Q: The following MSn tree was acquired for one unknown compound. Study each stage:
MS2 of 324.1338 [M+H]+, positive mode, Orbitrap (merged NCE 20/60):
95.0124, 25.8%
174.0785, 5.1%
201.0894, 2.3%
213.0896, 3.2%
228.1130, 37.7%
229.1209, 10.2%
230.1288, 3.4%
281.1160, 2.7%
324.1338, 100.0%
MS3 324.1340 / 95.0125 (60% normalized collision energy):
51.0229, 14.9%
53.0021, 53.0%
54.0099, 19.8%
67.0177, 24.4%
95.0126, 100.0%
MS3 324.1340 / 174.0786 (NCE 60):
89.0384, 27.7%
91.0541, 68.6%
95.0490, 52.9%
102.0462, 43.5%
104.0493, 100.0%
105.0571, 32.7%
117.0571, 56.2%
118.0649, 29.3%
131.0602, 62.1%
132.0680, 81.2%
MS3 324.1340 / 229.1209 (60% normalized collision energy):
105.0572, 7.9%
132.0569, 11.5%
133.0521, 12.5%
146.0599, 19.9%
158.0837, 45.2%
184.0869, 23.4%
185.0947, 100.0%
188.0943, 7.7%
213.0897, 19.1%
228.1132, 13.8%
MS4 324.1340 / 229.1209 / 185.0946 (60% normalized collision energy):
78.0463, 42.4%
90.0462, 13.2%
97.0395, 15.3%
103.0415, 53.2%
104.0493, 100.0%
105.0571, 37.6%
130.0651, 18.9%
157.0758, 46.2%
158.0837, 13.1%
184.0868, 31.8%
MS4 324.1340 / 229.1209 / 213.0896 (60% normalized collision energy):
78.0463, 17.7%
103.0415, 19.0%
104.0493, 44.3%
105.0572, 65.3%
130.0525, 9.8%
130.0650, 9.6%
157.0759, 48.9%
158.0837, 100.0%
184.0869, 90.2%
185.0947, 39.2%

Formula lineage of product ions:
C18H18N3O3+, minus C13H15N3O gives C5H3O2+
C18H18N3O3+, minus C8H8NO2 gives C10H10N2O+
C18H18N3O3+, minus C5H3O2 gives C13H15N3O+, minus C2H4O gives C11H11N3+
C18H18N3O3+, minus C5H3O2 gives C13H15N3O+, minus CH4 gives C12H11N3O+
{"formula": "C18H17N3O3", "smiles": "COc1cccc(-c2cn3c(n2)N(C(=O)c2ccco2)CCC3)c1", "name": "8-(FURAN-2-CARBONYL)-2-(3-METHOXYPHENYL)-5H,6H,7H,8H-IMIDAZO[1,2-A]PYRIMIDINE"}
